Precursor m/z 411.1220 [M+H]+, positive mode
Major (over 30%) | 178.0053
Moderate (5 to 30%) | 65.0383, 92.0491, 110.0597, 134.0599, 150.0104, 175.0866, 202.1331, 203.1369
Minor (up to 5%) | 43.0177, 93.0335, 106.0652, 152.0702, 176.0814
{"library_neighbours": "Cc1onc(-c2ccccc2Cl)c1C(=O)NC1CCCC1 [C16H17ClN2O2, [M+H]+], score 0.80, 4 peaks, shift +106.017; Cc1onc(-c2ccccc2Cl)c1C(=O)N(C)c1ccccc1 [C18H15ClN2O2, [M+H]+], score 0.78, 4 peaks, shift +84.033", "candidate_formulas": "C18H22N2O7S (-0.1 ppm), C21H19ClN4O3 (+0.4 ppm), C17H20F2N6S2 (-2.9 ppm), C27H22S2 (-3.8 ppm), C11H20ClFN10O2S (-4.1 ppm); 110 CHNOPSFCl formulas within 5 ppm", "formula": "C21H19ClN4O3", "fragments": "178.0053 C9H5ClNO+; 175.0866 C10H11N2O+; 150.0104 C8H5ClN+; 134.0599 C8H8NO+; 92.0491 C6H6N+", "smiles": "c1(NC(C)=O)cccc(C(C)=NNC(=O)c2c(-c3ccccc3Cl)noc2C)c1", "instrument": "Orbitrap ID-X", "collision_energy": "60% (normalized)"}
